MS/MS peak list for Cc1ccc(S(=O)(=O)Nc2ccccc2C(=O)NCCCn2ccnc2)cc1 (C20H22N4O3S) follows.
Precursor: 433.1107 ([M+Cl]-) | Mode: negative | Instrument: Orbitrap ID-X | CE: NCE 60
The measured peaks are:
high [30-100%]: 67.030 [C3H3N2-], 182.098, 246.060 [C13H12NO2S-], 397.136 [C20H21N4O3S-]
